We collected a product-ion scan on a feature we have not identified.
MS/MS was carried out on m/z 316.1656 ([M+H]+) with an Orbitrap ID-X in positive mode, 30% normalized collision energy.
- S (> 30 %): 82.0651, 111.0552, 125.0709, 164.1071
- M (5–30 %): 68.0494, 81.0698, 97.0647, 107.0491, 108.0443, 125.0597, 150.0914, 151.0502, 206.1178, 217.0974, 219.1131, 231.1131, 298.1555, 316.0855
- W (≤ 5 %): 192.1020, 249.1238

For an [M+H]+ ion, the uncharged species has mass 316.1656 - 1.0073 = 315.1583 Da.
Exam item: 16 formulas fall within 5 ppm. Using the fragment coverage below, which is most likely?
C17H21N3O3 +0.1 ppm, 100%
C11H22N7O2P +3.4 ppm, 96%
C14H22FN3O4 -3.5 ppm, 94%
C10H18FN9O2 +5.0 ppm, 96%
Formula C17H21N3O3 matches the most product ion signal (+0.1 ppm, 9 rings plus double bonds).
Fragment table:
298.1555 C17H20N3O2+, loss of water (H2O)
164.1071 C10H14NO+, loss of C7H8N2O2
151.0502 C7H7N2O2+, loss of C10H15NO
150.0914 C9H12NO+, loss of C8H10N2O2
125.0709 C6H9N2O+, loss of C11H13NO2
125.0597 C7H9O2+, loss of C10H13N3O
111.0552 C5H7N2O+, loss of C12H15NO2
82.0651 C5H8N+, loss of C12H14N2O3
81.0698 C6H9+, loss of C11H13N3O3
Answer: EiM08-38832; C17H21N3O3; COc1ncccc1NC(=O)CC1(n2cccc2)CCOCC1
